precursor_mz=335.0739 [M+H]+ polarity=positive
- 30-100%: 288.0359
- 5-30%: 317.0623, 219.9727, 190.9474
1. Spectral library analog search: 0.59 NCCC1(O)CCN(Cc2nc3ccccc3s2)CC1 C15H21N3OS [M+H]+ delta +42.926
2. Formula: C14H17Cl2FN2O2
3. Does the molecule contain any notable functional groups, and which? amide, alcohol, primary amine, benzene ring, piperidine, aryl fluoride, aryl chloride
4. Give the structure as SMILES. NCCC1(O)CCN(C(=O)c2cc(F)c(Cl)cc2Cl)CC1
5. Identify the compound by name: 4-(2-aminoethyl)-1-(2,4-dichloro-5-fluorobenzoyl)piperidin-4-ol
6. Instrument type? Bruker timsTOF Pro 2
7. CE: 20 eV
8. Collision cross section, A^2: 200.8
